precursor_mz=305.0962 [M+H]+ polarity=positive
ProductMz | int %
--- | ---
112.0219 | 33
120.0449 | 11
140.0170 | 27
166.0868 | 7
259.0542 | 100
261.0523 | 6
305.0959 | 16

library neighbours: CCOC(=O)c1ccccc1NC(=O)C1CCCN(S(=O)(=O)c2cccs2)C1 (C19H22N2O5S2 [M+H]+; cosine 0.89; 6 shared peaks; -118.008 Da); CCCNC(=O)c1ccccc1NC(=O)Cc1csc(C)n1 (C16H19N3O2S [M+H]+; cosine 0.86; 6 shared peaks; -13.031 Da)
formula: C15H16N2O3S
fragments: 259.0542 C13H11N2O2S+; 166.0868 C9H12NO2+; 140.0170 C6H6NOS+; 120.0449 C7H6NO+; 112.0219 C5H6NS+
smiles: CCOC(=O)c1ccccc1NC(=O)Cc1csc(C)n1
instrument: Bruker timsTOF Pro 2
collision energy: 20 eV
ccs: 174.4
